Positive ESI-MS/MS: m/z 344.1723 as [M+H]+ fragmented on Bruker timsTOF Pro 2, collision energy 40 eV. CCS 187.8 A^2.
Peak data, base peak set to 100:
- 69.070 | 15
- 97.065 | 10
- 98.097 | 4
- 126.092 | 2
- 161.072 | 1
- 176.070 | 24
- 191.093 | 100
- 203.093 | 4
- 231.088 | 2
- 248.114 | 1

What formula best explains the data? C17H21N5O3. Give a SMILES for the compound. COc1ccccc1-c1nnc(NC(=O)CNC(=O)C2CCCC2)[nH]1. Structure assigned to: 2-(cyclopentylformamido)-N-[5-(2-methoxyphenyl)-4H-1,2,4-triazol-3-yl]acetamide.
